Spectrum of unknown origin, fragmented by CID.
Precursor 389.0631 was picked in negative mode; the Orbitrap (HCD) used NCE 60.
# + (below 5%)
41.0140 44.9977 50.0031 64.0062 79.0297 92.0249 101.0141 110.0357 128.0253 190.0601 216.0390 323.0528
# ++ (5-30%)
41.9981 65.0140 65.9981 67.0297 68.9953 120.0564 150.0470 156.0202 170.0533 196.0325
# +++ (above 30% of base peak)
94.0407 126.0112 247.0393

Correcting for [M+HCOO]-, the parent compound comes out at 389.0631 - 44.9982 = 344.0649 Da.
Formula: C14H12ClF3N4O, -0.8 ppm, RDBE 9 (one of 60 candidates at 5 ppm).
Formulas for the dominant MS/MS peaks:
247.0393 C11H8ClN4O-, loss of C4H5F3O2
170.0533 C7H6F2N3-, loss of C8H7ClFNO3
150.0470 C7H5FN3-, loss of C8H8ClF2NO3
120.0564 C6H6N3-, loss of C9H7ClF3NO3
94.0407 C4H4N3-, loss of C11H9ClF3NO3
Candidate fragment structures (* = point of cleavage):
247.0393 *CNc1c(C(=O)Nc2ccc(Cl)cc2)cnn1*
120.0564 *c1cnn2c1NCCC2*
Candidate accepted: O=C(Nc1ccc(Cl)cc1)c1cnn2c1NCCC2C(F)(F)F, C14H12ClF3N4O.
